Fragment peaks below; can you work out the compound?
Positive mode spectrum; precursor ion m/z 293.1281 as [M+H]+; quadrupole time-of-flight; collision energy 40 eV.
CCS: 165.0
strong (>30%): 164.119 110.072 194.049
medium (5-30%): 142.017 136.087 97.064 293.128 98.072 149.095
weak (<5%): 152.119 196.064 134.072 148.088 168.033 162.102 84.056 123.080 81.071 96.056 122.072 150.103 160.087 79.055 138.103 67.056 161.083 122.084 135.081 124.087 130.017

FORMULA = C13H17ClN6
SMILES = Cn1cnnc1CC1CCN(c2ncc(Cl)cn2)CC1
